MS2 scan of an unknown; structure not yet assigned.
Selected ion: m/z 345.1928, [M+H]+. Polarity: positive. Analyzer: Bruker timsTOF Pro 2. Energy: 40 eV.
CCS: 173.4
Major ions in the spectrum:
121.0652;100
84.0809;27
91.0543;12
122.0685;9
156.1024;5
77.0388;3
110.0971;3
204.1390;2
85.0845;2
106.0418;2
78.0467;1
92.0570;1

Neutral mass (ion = [M+H]+): 345.1928 - 1.0073 = 344.1855 Da.
43 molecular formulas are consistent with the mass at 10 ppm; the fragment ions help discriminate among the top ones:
C15H25FN4O4 -1.3 ppm, 99%
C18H24N4O3 +2.0 ppm, 99%
C16H29N2O4P -2.8 ppm, 99%
Coverage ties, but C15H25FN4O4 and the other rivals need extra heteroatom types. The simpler C18H24N4O3 is right (+2.0 ppm; RDBE 9).
Top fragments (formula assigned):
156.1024 C8H14NO2+, loss of C10H11N3O
121.0652 C8H9O+, loss of C10H16N4O2
91.0543 C7H7+, loss of C11H18N4O3; benzyl/tropylium
84.0809 C5H10N+, loss of C13H15N3O3; tetrahydropyridinium (piperidine type)
77.0388 C6H5+, loss of C12H20N4O3; phenyl
The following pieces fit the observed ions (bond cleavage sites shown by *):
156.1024 *OC(C)C(=O)N1CCCC(*)C1
121.0652 *Cc1cccc(OC)c1
91.0543 *Cc1cccc(*)c1
84.0809 *C1CCCN(*)C1
Conclusion: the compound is COc1cccc(COC(C)C(=O)N2CCCC(n3cncn3)C2)c1, formula C18H24N4O3.
